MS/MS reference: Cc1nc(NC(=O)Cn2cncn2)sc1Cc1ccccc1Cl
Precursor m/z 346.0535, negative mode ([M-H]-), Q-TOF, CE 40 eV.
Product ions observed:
68.0266 (85), 80.0250 (128), 108.0209 (790), 112.0109 (999), 150.0425 (485), 162.0119 (42), 201.0496 (263), 203.0381 (48), 237.0264 (272), 346.0543 (46)
